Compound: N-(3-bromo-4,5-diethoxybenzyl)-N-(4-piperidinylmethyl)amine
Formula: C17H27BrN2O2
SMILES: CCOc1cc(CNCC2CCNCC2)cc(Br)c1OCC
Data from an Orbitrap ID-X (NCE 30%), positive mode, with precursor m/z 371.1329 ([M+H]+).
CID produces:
228.986 100
257.017 51
98.096 25
200.955 17
